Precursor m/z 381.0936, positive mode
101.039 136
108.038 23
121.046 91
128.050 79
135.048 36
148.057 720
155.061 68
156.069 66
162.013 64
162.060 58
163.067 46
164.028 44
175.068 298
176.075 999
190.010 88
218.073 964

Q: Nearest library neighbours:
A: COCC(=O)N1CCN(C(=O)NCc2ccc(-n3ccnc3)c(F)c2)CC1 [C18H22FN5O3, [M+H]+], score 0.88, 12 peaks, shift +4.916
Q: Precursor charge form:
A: [M+H]+
Q: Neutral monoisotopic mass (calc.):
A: 380.0856
Q: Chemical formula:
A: C18H13FN6OS
Q: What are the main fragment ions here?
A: 218.073 C11H9FN3O+; 176.075 C10H9FN2+; 175.068 C10H8FN2+
Q: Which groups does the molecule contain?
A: amide, benzene ring, imidazole, thiazole, aryl fluoride
Q: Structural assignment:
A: O=C(NCc1ccc(-n2ccnc2)c(F)c1)c1csc(-c2cnccn2)n1
Q: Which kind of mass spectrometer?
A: Bruker timsTOF Pro 2
Q: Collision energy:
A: 60 eV
Q: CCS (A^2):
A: 202.7
